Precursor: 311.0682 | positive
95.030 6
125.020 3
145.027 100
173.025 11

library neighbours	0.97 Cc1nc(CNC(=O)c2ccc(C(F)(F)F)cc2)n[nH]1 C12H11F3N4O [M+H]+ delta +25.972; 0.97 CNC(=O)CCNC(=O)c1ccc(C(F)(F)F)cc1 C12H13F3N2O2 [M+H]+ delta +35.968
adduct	[M+H]+
neutral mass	310.0599
formula	C11H13F3N2O3S
smiles	CS(=O)(=O)NCCNC(=O)c1ccc(C(F)(F)F)cc1
instrument	Bruker timsTOF Pro 2
collision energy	60 eV
